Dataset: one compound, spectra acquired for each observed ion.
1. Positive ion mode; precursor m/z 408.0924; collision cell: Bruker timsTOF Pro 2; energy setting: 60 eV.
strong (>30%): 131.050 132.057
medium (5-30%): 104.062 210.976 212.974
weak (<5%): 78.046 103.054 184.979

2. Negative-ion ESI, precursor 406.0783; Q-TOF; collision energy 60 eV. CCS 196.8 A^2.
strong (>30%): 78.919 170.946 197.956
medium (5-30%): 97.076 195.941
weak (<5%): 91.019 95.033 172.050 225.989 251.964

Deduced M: 407.0851 from 408.0924 as [M+H]+; 407.0856 from 406.0783 as [M-H]-.
MolecularFormula: C18H22BrN3O3. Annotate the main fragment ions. from the [M+H]+ precursor, 210.976 C9H8BrO+, 132.057 C7H6N3+, 131.050 C9H7O+, 104.062 C8H8+. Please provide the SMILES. CC(C)(C)c1noc(CCC(=O)NC2CCOc3c(Br)cccc32)n1.
